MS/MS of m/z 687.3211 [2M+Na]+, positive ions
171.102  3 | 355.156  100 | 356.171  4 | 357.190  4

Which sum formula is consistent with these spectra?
C17H24N4OS
Assigned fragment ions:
355.156 C17H24N4NaOS+
Instrument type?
Bruker timsTOF Pro 2
Which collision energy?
40 eV
Collision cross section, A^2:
254.0
